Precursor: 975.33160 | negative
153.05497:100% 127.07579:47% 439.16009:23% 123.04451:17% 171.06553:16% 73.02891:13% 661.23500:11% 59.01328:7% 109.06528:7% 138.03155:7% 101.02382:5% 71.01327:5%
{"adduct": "[M+HCOO]-", "formula": "C42H58O23", "fragments": "171.06553 C8H11O4-; 138.03155 C7H6O3-; 101.02382 C4H5O3-; 73.02891 C3H5O2-; 71.01327 C3H3O2-; 59.01328 C2H3O2-", "smiles": "CC(=O)OCC1OC(OC(CC(=O)OCc2ccc(OC3OC(CO)C(O)C(O)C3O)cc2)(CC(C)C)C(=O)OCc2ccc(OC3OC(CO)C(O)C(O)C3O)cc2)C(O)C(O)C1O", "name": "Gymnoside III", "instrument": "Orbitrap ID-X", "collision_energy": "merged NCE 15/20/60"}
